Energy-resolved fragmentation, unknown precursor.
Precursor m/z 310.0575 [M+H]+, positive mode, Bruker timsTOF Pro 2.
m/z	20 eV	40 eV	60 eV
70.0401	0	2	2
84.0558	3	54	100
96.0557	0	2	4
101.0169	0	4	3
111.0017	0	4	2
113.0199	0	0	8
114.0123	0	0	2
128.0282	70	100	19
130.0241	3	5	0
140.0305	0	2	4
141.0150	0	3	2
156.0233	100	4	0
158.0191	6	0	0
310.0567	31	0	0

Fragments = 128.0282 C4H6N3S+; 84.0558 C3H6N3+
Formula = C12H9F2N5OS
Smiles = Fc1cc(-c2noc(CSc3ncnn3C)n2)ccc1F
